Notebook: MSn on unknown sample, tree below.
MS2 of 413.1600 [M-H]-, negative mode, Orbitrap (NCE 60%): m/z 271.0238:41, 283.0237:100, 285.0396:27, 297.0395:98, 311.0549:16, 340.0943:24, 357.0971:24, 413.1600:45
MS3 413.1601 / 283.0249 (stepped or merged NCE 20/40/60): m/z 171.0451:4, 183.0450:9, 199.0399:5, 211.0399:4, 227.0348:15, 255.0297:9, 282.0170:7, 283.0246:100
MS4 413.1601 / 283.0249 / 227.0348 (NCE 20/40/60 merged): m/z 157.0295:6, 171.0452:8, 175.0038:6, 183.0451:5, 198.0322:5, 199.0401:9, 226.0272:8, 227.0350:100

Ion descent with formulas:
C23H25O7-, minus C8H18O gives C15H7O6-, minus C2O2 gives C13H7O4-
Formula	C23H26O7
Np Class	Shikimates and Phenylpropanoids > Xanthones > Plant xanthones
Smiles	CC(C)=CCc1c(O)cc2oc3cc(O)c(O)c(CCC(C)(C)O)c3c(=O)c2c1O
Name	Garcinone C
